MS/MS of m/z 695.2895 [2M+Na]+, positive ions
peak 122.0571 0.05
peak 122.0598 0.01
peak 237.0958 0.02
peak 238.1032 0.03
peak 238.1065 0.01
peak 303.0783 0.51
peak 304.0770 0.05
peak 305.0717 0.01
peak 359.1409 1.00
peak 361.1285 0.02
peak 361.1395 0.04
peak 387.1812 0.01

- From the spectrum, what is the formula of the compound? C17H24N2O3S
- Functional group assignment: amide; sulfone; benzene ring; indole
- Top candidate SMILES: CC(C)(C)S(=O)(=O)CCNC(=O)CCn1ccc2ccccc21
- Which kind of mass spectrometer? Bruker timsTOF Pro 2
- CE: stepped 20/40/60 eV
- Collision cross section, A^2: 251.8
